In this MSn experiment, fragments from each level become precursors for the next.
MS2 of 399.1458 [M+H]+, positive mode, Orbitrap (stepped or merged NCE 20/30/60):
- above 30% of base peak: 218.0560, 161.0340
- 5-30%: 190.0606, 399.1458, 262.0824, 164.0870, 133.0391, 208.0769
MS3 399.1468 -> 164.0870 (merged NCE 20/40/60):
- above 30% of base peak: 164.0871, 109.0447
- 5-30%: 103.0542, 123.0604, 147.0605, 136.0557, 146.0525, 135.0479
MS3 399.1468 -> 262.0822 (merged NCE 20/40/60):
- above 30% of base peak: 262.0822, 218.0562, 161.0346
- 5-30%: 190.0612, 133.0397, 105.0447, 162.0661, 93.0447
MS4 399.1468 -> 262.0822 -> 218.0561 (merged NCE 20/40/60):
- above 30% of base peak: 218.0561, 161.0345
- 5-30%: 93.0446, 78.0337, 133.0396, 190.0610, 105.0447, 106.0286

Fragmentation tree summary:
C20H20FN4O4+ -(C10H9N3O4)-> C10H11FN+
C20H20FN4O4+ -(C8H8FN)-> C12H12N3O4+ -(C2H4O)-> C10H8N3O3+
1. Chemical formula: C20H19FN4O4
2. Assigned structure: Cn1c(=O)c2cc(C(=O)N3CCOC(c4ccccc4F)C3)cnc2n(C)c1=O
